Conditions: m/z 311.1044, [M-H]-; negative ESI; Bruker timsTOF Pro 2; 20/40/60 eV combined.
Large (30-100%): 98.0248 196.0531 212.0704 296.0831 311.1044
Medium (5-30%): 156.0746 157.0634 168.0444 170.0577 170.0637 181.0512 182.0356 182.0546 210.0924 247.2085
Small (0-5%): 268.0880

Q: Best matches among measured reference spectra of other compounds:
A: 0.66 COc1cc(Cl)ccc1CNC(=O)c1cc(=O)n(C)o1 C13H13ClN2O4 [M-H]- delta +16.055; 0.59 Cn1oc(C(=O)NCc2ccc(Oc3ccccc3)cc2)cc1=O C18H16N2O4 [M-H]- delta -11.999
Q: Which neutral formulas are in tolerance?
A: C11H22Cl2N4O2 (-1.0 ppm), C17H16N2O4 (+2.1 ppm), C10H18F6N2S (+7.0 ppm); 53 CHNOPSFCl formulas within 10 ppm
Q: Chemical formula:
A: C17H16N2O4
Q: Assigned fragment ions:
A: 296.0831 C16H12N2O4-, 212.0704 C13H10NO2-, 98.0248 C4H4NO2-
Q: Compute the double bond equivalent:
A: 11
Q: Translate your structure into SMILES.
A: COc1ccc2cc(CNC(=O)c3cc(=O)n(C)o3)ccc2c1
